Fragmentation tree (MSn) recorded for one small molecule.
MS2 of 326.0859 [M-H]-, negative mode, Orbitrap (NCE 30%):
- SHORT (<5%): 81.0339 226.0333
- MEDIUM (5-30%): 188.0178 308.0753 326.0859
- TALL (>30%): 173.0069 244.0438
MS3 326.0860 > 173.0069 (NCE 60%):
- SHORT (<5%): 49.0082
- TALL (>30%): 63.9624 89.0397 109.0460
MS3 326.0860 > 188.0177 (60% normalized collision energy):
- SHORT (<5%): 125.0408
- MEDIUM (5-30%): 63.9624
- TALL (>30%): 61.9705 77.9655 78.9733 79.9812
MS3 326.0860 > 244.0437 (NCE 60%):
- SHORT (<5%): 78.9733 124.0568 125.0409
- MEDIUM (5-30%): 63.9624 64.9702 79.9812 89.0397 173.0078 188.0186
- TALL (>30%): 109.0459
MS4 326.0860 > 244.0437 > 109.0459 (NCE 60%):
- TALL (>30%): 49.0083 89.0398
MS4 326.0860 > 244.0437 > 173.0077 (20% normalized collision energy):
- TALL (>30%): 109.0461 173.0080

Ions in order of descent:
C15H17FNO4S- -(C5H11FO3)-> C10H6NOS-
C15H17FNO4S- -(C2H7FO2)-> C13H10NO2S-
Formula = C15H18FNO4S
Smiles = c1ccc(CC(C)(O)CNS(=O)(=O)c2ccc(F)cc2C)o1
